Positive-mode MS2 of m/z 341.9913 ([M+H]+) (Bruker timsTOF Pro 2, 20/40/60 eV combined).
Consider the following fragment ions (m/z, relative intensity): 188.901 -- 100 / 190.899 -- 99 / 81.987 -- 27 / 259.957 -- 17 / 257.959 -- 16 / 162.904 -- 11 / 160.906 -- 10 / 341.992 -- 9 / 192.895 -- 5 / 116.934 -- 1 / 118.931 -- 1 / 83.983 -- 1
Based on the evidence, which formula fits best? C12H12BrN3O2S
Which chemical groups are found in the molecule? amide, pyrrolidine, thiophene, aryl bromide
Library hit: 3-[1-(5-bromothiophene-3-carbonyl)pyrrolidin-2-yl]-5-methyl-1,2,4-oxadiazole
Top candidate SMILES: Cc1nc(C2CCCN2C(=O)c2csc(Br)c2)no1
